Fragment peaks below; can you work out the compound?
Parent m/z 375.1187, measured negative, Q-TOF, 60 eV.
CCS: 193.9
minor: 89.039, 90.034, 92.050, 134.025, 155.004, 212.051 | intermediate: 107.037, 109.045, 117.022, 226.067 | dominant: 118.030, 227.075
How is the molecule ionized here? [M-H]-
Enter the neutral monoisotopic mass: 376.1257
What's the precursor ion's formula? C19H20FN2O3S-
Assign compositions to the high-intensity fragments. 118.030 C7H4NO-, 117.022 C7H3NO-, 109.045 C7H6F-
Peak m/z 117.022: C7H3NO-
Proposed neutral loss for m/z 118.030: C12H16FNO2S
Which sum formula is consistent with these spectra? C19H21FN2O3S
From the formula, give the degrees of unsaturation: 10
What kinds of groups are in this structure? amide, sulfonamide, benzene ring, aryl fluoride
What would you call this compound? N-[4-(cyclopentylsulfamoyl)phenyl]-4-fluoro-2-methylbenzamide
2D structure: Cc1cc(F)ccc1C(=O)Nc1ccc(S(=O)(=O)NC2CCCC2)cc1
